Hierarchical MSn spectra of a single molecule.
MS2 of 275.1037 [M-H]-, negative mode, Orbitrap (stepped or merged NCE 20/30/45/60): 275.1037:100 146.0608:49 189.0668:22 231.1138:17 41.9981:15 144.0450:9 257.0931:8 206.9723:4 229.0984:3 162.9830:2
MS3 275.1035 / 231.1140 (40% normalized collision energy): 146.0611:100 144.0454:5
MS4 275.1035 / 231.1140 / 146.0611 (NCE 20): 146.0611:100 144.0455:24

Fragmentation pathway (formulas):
C14H15N2O4-, minus CO2 gives C13H15N2O2-, minus C4H7NO gives C9H8NO-
Composition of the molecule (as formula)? C14H16N2O4. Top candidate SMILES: O=C(NCCCC(=O)O)c1ccc2c(c1)CCC(=O)N2.
